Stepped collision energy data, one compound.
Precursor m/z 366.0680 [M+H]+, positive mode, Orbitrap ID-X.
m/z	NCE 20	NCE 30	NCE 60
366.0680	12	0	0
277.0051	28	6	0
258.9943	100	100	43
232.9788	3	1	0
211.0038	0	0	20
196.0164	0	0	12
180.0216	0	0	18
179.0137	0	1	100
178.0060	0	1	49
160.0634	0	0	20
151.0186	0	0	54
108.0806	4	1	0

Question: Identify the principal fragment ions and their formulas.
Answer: 258.9943 C9H8ClN2O3S+, 180.0216 C9H7ClNO+, 178.0060 C9H5ClNO+
Question: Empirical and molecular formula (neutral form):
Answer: C16H16ClN3O3S
Question: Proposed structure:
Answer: Cc1ccccc1N1C(=O)c2cc(S(N)(=O)=O)c(Cl)cc2NC1C
Question: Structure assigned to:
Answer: BIDD:GT0410
